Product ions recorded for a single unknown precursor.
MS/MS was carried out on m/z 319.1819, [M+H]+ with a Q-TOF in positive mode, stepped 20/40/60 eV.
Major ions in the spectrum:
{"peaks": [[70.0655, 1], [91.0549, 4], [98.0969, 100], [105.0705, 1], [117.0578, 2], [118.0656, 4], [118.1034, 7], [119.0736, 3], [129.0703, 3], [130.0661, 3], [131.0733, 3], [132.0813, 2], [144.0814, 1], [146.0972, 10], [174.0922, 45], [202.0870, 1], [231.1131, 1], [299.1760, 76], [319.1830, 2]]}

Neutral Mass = 318.1744
Fragments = 299.1760 C18H23N2O2+; 146.0972 C7H13FNO+; 118.1034 C6H13FN+; 118.0656 C8H8N+; 98.0969 C6H12N+
Neutral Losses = FH (hydrogen fluoride) to 299.1760
Formula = C18H23FN2O2
Rdbe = 8
Smiles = C1(C)(F)CCCN(C(=O)Cc2cccc(N3CCCC3=O)c2)C1
